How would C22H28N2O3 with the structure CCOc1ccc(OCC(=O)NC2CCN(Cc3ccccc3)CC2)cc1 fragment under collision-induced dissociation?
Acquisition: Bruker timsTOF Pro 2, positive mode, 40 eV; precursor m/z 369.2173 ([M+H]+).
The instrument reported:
peak 82.065 178 C5H8N+ / peak 84.081 34 C5H10N+ / peak 91.055 999 C7H7+ / peak 106.066 40 C7H8N+
peak 120.082 21 C8H10N+ / peak 174.129 200 C12H16N+ / peak 369.216 25 C22H29N2O3+
CCS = 199.0
